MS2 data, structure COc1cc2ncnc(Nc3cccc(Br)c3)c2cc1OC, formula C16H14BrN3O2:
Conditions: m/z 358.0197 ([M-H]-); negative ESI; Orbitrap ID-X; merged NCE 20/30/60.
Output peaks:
high (> 30 %) at m/z 358.018 [C16H13BrN3O2-],342.995 [C15H10BrN3O2-],299.977 [C13H7BrN3O-],78.918 [Br-].
mid (5–30 %) at m/z 341.987 [C15H9BrN3O2-],327.971 [C14H7BrN3O2-],220.051.
low (≤ 5 %) at m/z 313.992 [C14H9BrN3O-],311.976 [C14H7BrN3O-],234.066 [C14H8N3O-],192.056.
